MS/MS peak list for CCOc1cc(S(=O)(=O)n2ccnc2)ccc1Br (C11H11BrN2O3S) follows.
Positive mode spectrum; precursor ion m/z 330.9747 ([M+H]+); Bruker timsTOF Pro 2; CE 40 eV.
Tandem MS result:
+++ above 30% of base peak: 91.055; 92.062; 120.057; 186.939 | ++ 5-30%: 92.026; 105.033; 119.049; 142.950; 154.950; 170.943; 198.975; 228.978 | + below 5%: 107.013; 226.983; 236.902
